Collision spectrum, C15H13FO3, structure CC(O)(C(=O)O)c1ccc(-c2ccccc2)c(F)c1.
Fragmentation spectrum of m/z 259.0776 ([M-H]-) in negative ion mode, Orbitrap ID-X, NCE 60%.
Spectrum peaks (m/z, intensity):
mz,intensity
41.0028,46
101.0391,8
151.0545,84
153.0701,3
165.0701,9
167.0858,14
169.0651,95
171.0608,15
177.0700,3
193.0650,16
195.0806,100
213.0712,26
